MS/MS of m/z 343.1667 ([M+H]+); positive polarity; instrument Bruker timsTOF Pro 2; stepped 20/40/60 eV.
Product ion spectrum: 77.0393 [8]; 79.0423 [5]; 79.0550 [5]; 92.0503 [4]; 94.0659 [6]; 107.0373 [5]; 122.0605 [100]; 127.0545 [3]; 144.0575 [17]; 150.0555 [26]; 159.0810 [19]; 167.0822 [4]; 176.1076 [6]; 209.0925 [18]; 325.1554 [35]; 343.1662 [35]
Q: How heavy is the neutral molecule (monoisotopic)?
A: 342.1580
Q: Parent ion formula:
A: C19H23N2O4+
Q: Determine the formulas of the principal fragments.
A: 325.1554 C19H21N2O3+, 209.0925 C10H13N2O3+, 159.0810 C11H11O+, 150.0555 C8H8NO2+, 144.0575 C10H8O+, 122.0605 C7H8NO+, 94.0659 C6H8N+, 77.0393 C6H5+
Q: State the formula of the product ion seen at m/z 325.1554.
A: C19H21N2O3+
Q: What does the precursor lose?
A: H2O (water) to 325.1554
Q: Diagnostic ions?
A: 77.0393 = phenyl
Q: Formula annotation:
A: C19H22N2O4
Q: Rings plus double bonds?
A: 10
Q: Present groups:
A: amide, alcohol, methoxy, benzene ring, pyridine, pyrrolidine
Q: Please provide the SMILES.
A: O=C(Cc1cccc(OC)n1)N1CC(O)CC1c1cccc(OC)c1
